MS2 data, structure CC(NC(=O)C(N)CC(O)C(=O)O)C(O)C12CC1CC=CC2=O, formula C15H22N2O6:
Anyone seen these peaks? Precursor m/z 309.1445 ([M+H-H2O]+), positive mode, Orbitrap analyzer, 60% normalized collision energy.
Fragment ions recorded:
m/z | RelativeIntensity
43.0178 | 5
44.0494 | 18
74.0234 | 7
79.0540 | 4
91.0540 | 43
99.0550 | 3
103.0539 | 5
105.0696 | 3
107.0489 | 12
117.0697 | 5
119.0490 | 8
119.0854 | 12
121.0647 | 20
128.0619 | 7
129.0697 | 9
132.0568 | 5
145.0646 | 6
146.0964 | 4
147.0804 | 100
